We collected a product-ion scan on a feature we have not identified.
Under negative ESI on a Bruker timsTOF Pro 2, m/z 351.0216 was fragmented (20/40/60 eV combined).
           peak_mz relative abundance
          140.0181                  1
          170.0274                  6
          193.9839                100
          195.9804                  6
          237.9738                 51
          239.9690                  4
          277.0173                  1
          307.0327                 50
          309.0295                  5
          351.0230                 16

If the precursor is [M-H]-, then M = 351.0216 + 1.0073 = 352.0289 Da.
formula_candidates=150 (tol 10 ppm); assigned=C15H13ClN2O4S; error=+1.2 ppm; rdbe=10
Which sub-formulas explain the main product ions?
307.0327 C14H12ClN2O2S-, loss of carbon dioxide (CO2)
193.9839 C9H5ClNS-, loss of C6H7NO4
Annotated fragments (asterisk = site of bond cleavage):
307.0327 *C1COCCN1C(=O)c1csc(-c2cccc(Cl)c2)n1
193.9839 *c1csc(-c2cccc(Cl)c2)n1
The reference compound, O=C(O)C1COCCN1C(=O)c1csc(-c2cccc(Cl)c2)n1, has the formula C15H13ClN2O4S.
